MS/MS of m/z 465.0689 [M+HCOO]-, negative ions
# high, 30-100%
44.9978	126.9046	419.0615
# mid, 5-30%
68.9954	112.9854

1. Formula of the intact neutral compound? C19H21IN2O
2. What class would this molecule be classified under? Benzylpiperidines
3. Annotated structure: O=C(NC1CCN(Cc2ccccc2)CC1)c1ccc(I)cc1
4. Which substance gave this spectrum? 4-IBP
5. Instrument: Orbitrap ID-X, MSn scans merged into one pseudo-MS2
6. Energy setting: merged NCE 15/20/40/60
